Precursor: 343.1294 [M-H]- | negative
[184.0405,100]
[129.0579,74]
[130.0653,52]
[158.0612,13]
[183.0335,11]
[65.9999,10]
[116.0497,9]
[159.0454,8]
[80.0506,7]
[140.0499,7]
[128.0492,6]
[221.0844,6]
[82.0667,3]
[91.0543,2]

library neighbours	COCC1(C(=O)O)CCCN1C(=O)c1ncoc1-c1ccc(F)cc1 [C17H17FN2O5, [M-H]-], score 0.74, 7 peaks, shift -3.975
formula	C18H20N2O5
fragments	184.0405 C11H6NO2-; 158.0612 C10H8NO-; 130.0653 C9H8N-
smiles	COCC1(C(=O)O)CCCN1C(=O)c1ncoc1-c1ccc(C)cc1
instrument	Bruker timsTOF Pro 2
collision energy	60 eV
ccs	183.2
